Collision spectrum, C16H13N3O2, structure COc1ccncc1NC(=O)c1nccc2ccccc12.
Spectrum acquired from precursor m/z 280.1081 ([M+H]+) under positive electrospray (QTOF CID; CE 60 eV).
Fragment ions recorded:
{77.039 / 155 C6H5+, 94.029 / 190 C5H4NO+, 103.055 / 288, 108.033 / 496 C5H4N2O+, 123.055 / 174 C6H7N2O+, 130.066 / 533 C9H8N+, 136.028 / 1000 C6H4N2O2+, 151.051 / 585 C7H7N2O2+}
Collision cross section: 164.7
